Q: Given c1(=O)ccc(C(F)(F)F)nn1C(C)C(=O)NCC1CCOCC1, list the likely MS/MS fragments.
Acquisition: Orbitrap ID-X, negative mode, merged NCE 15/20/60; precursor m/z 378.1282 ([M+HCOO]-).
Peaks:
{"data": [[44.9976, 100], [93.0339, 52], [310.0303, 39], [191.0429, 30], [149.0084, 27], [332.1224, 13], [334.1384, 4]]}
